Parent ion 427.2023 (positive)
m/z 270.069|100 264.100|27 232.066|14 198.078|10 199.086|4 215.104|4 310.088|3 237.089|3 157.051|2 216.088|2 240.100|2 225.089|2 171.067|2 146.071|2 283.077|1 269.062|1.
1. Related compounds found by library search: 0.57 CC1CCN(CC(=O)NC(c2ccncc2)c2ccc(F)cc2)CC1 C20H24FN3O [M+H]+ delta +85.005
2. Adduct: [M+H]+
3. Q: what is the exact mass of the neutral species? 426.1950
4. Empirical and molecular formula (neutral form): C20H26N8OS
5. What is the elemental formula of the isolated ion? C20H27N8OS+
6. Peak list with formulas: 232.066 C10H10N5S+, 215.104 C10H11N6+, 198.078 C10H8N5+
7. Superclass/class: Organoheterocyclic compounds > Imidazopyrazines
8. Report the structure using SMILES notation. CCN(Cc1cc(Nc2nc(C)cn3c(-c4cn[nH]c4)cnc23)sn1)C(C)(C)CO
9. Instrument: Orbitrap ID-X
10. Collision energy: 60% (normalized)
